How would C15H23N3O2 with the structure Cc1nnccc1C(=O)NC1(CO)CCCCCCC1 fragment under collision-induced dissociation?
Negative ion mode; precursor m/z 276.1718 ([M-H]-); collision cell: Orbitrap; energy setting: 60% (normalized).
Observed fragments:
mass/charge: 41.9981 65.0391 93.0453
I: 34 6 100
